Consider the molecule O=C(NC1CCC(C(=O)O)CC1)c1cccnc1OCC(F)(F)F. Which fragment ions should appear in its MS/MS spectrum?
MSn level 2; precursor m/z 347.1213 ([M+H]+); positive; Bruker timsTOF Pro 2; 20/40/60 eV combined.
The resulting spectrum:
79.055, 5
81.071, 17
96.025, 10
109.066, 3
124.021, 4
176.033, 10
184.022, 3
204.028, 100
221.054, 61
301.116, 15
329.111, 4
347.122, 81
